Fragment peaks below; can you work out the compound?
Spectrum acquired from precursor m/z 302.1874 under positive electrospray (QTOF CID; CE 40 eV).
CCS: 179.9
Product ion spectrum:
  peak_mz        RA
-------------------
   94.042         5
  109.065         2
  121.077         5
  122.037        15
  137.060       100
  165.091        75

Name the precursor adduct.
[M+H]+
Molecular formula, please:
C17H23N3O2
Structure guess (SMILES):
CCOc1cc(CNC2CCCc3cn[nH]c32)ccc1OC
Can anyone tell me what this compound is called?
N-[(3-ethoxy-4-methoxyphenyl)methyl]-4,5,6,7-tetrahydro-1H-indazol-7-amine
